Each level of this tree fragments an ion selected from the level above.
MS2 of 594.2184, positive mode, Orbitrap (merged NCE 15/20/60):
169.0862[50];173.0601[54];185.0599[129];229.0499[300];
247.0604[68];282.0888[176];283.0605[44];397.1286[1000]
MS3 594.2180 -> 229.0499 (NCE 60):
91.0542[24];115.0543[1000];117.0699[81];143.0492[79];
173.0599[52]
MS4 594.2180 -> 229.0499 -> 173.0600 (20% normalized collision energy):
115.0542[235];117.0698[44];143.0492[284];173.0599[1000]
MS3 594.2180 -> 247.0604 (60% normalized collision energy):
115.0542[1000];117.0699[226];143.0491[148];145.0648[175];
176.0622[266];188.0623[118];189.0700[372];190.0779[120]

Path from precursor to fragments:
C28H36NO13+ -(C15H27NO9)-> C13H9O4+ -(C2O2)-> C11H9O2+
C28H36NO13+ -(C15H25NO8)-> C13H11O5+
Adduct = [M+NH4]+
Formula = C28H32O13
Class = Lignan lactones / Podophyllotoxins
Name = Podophyllotoxin 4-O-glucoside
Smiles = COc1cc(C2c3cc4c(cc3C(OC3OC(CO)C(O)C(O)C3O)C3COC(=O)C23)OCO4)cc(OC)c1OC
